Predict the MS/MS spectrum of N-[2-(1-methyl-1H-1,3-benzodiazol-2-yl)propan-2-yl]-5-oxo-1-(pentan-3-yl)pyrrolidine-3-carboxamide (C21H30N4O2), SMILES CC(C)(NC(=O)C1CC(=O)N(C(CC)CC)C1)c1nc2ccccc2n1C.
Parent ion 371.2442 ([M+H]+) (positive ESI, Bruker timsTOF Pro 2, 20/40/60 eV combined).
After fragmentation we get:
92.0498 4
132.0685 4
133.0765 33
157.0764 2
158.0842 5
173.1079 100
371.2453 64
Ion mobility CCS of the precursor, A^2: 187.5
